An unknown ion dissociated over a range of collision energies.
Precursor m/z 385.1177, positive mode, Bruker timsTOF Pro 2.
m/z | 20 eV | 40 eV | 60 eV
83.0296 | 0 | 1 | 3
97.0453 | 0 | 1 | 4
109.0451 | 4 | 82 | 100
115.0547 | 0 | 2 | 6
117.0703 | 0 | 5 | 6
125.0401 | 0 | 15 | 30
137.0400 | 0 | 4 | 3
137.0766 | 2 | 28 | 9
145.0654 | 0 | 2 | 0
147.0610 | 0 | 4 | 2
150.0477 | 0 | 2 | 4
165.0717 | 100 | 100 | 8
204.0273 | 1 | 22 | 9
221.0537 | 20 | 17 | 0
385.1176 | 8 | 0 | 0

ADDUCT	[M+H]+
FRAGMENTS	221.0537 C8H8F3N2O2+; 137.0766 C9H10F+; 125.0401 C7H6FO+; 109.0451 C7H6F+
FORMULA	C18H16F4N2O3
SMILES	O=C(NC1CCCOc2ccc(F)cc21)c1ccc(OCC(F)(F)F)nc1
